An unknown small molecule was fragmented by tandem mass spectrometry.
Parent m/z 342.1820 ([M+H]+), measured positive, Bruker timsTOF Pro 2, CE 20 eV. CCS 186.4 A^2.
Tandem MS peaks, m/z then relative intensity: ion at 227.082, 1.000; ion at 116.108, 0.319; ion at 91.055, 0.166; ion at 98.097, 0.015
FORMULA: C19H23N3O3
SMILES: CC1CN(C(=O)Nc2cccn(Cc3ccccc3)c2=O)CC(C)O1
